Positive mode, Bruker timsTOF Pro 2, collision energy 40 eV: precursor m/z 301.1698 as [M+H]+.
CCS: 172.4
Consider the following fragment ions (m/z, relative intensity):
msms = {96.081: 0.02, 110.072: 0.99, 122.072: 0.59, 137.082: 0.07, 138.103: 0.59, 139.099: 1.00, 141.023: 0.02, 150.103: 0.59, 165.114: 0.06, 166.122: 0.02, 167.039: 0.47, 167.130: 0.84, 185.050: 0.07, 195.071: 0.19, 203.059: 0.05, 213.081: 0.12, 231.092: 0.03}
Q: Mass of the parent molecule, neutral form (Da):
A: 300.1620
Q: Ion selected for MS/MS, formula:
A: C13H25N4O2S+
Q: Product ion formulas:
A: 167.130 C8H15N4+; 139.099 C6H11N4+; 110.072 C5H8N3+
Q: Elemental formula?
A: C13H24N4O2S
Q: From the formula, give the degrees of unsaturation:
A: 4
Q: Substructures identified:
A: sulfonamide
Q: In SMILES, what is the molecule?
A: CCC(CC)S(=O)(=O)NCc1nnc(C2CCC2)n1C
